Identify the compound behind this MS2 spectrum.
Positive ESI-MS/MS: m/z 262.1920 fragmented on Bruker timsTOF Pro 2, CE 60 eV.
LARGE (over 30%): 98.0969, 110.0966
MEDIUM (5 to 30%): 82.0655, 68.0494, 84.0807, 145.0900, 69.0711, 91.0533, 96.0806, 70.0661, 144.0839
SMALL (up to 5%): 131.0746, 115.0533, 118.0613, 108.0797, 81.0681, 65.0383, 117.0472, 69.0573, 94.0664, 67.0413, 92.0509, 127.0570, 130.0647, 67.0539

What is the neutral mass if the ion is [M+H]+? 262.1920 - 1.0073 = 261.1847 Da.
5 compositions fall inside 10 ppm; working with C15H23N3O (+2.3 ppm; RDBE 6).
Formulas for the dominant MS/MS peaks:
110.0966 C7H12N+, loss of C8H12N2O
98.0969 C6H12N+, loss of C9H12N2O
84.0807 C5H10N+, loss of C10H14N2O; tetrahydropyridinium (piperidine type)
82.0655 C5H8N+, loss of C10H16N2O
68.0494 C4H6N+, loss of C11H18N2O
In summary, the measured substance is Cc1ccccc1NC1CCN(C(C)C(N)=O)CC1, of composition C15H23N3O.
